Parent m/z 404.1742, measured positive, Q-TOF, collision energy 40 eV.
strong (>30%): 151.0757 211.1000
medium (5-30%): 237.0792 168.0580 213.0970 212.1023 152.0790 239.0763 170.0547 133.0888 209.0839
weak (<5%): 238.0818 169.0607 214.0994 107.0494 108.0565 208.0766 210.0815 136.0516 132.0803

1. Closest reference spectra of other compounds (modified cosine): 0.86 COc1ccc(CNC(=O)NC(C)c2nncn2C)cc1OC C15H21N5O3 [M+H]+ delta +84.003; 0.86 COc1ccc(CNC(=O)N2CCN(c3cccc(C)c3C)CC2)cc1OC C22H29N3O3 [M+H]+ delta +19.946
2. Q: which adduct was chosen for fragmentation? [M+H]+
3. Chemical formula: C21H26ClN3O3
4. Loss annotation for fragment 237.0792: C9H13NO2
5. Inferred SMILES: COc1ccc(CNC(=O)N2CCN(c3cc(Cl)ccc3C)CC2)cc1OC
